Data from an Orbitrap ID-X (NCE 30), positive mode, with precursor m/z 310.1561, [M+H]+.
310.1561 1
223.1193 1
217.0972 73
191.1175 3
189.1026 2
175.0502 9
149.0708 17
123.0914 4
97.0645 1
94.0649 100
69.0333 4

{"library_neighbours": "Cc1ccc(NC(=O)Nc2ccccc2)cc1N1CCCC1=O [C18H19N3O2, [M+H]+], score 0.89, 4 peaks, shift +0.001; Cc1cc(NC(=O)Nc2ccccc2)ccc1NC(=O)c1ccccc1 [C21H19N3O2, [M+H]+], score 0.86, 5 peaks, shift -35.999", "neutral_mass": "309.1477", "candidate_formulas": "C10H21ClFN7O (+2.6 ppm), C18H19N3O2 (+3.5 ppm), C10H24ClN7S (-4.6 ppm); 14 CHNOPSFCl formulas within 5 ppm", "formula": "C18H19N3O2", "precursor_ion": "C18H20N3O2+", "fragments": "217.0972 C12H13N2O2+, 175.0502 C9H7N2O2+, 149.0708 C8H9N2O+, 123.0914 C7H11N2+, 94.0649 C6H8N+, 69.0333 C4H5O+", "smiles": "c1ccc(NC(=O)Nc2ccccc2)c(C)c1NC(=O)C1CC1"}
